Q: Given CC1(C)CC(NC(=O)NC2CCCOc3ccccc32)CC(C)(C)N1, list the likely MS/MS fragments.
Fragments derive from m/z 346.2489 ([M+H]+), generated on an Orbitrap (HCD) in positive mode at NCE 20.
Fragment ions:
S (30-100%)	346.2486 [C20H32N3O2+]
M (5-30%)	58.0649 [C3H8N+] 157.1696 [C9H21N2+] 183.1486 [C10H19N2O+]
